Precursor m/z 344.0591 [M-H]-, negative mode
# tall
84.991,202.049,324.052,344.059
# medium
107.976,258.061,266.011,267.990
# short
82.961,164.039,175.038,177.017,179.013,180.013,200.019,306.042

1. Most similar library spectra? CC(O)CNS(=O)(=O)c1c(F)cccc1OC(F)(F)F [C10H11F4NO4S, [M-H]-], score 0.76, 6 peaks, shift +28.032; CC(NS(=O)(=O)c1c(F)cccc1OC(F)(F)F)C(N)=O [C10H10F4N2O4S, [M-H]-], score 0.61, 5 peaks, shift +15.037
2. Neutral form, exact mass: 345.0658
3. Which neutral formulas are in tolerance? C12H13ClF5N3O (-1.0 ppm), C12H15F4NO4S (+1.7 ppm), C16H13FN3O3P (-4.3 ppm), C19H17Cl2NO (-6.8 ppm), C9H11F4N5O5 (-9.4 ppm); 93 CHNOPSFCl formulas within 10 ppm
4. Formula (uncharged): C12H15F4NO4S
5. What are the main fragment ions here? 324.052 C12H13F3NO4S-; 306.042 C12H11F3NO3S-; 258.061 C11H13FNO3S-; 164.039 C5H10NO3S-; 84.991 CF3O-
6. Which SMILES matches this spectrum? CCC(O)CCNS(=O)(=O)c1c(F)cccc1OC(F)(F)F
7. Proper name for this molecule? 2-fluoro-N-(3-hydroxypentyl)-6-(trifluoromethoxy)benzene-1-sulfonamide
8. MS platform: Bruker timsTOF Pro 2
9. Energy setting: 20 eV
10. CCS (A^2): 165.9
